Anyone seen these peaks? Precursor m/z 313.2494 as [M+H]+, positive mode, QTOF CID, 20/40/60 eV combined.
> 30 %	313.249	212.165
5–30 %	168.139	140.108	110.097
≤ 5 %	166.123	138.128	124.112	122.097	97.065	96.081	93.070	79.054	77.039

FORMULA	C17H32N2O3
SMILES	CCOC1CC(O)C12CCN(C(C)C(=O)N(C)C(C)C)CC2
